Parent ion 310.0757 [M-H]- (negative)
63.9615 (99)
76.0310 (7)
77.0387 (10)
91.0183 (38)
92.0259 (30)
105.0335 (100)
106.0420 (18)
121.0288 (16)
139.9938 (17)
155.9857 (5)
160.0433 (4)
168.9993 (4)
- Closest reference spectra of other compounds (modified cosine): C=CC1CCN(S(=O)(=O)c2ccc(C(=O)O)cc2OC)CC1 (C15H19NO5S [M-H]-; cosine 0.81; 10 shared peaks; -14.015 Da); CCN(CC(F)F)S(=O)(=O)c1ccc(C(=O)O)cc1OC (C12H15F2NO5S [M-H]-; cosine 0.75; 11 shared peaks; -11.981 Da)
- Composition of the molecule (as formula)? C14H17NO5S
- Formula, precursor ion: C14H16NO5S-
- Identify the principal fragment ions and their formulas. 105.0335 C7H5O-, 91.0183 C6H3O-, 63.9615 O2S-
- Compound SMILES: C=CCN(C1CC1)S(=O)(=O)c1ccc(C(=O)O)cc1OC
- Best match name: 4-[cyclopropyl(prop-2-en-1-yl)sulfamoyl]-3-methoxybenzoic acid
- Instrument: Bruker timsTOF Pro 2
- CE: 60 eV
- Collision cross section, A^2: 174.8
